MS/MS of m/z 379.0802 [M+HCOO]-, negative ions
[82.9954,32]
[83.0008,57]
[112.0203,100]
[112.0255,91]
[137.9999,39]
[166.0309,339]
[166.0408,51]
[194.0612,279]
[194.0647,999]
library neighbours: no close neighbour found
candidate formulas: C14H19ClO7 (+0.2 ppm), C16H18N2O2S2 (+3.1 ppm), C9H19FN2O8S (-7.8 ppm), C16H15FN2O3S (+9.7 ppm); 98 CHNOPSFCl formulas within 10 ppm
formula: C16H18N2O2S2
smiles: O=C(NCc1ccsc1)C1(C(=O)NCc2ccsc2)CCC1
instrument: Bruker timsTOF Pro 2
collision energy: 40 eV
ccs: 185.3
